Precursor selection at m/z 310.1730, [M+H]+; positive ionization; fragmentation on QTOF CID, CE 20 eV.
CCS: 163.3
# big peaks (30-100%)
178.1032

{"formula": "C16H21F2N3O", "fragments": "178.1032 C11H13FN+", "smiles": "NC(=O)C1CC(F)CN1Cc1c(F)cccc1N1CCCC1", "name": "(2S,4R)-4-fluoro-1-{[2-fluoro-6-(pyrrolidin-1-yl)phenyl]methyl}pyrrolidine-2-carboxamide"}
